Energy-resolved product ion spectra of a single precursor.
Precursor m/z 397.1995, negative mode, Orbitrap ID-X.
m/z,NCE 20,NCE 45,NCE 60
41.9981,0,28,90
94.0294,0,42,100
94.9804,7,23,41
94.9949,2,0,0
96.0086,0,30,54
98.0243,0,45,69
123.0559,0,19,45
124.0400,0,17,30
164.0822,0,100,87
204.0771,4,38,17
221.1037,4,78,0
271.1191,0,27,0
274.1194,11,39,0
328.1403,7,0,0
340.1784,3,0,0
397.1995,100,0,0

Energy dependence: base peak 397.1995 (C20H25N6O3-) at low CE -> 94.0294 (C5H4NO-) at high CE.
Determine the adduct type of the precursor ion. [M-H]-. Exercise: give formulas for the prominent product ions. 274.1194 C14H16N3O3-, 271.1191 C14H15N4O2-, 221.1037 C10H13N4O2-, 204.0771 C10H10N3O2-, 164.0822 C8H10N3O-, 124.0400 C6H6NO2-, 123.0559 C6H7N2O-, 98.0243 C4H4NO2-. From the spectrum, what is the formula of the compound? C20H26N6O3. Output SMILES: CN1C(=O)CC(C(=O)NCc2cccnc2N2CCOCC2)C1c1nccn1C.
